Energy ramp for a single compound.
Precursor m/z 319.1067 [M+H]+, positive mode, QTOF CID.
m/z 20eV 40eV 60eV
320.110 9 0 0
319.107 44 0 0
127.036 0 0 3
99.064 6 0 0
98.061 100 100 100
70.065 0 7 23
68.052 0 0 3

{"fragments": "98.061 C5H8NO+, 70.065 C4H8N+", "formula": "C14H14F4N2O2", "smiles": "CN1C(=O)CCC1C(=O)Nc1cccc(C(F)C(F)(F)F)c1"}
